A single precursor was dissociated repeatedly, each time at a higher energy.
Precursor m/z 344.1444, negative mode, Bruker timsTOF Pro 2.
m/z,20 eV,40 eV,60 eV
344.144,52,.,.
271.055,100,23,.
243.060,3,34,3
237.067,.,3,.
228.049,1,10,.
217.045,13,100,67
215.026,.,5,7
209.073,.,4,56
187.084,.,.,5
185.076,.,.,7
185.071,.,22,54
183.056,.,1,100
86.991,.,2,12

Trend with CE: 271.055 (C14H11N2O2S-) dominant early, 183.056 (C11H7N2O-) dominant late.
1. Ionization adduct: [M-H]-
2. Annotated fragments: 271.055 C14H11N2O2S-; 243.060 C13H11N2OS-; 228.049 C13H10NOS-; 217.045 C11H9N2OS-; 185.071 C11H9N2O-; 183.056 C11H7N2O-; 86.991 C3H3OS-
3. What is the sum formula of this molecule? C18H23N3O2S
4. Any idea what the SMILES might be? Cc1c(-c2ccccc2)[nH]c(SC(C)C(=O)N(C)C(C)C)nc1=O
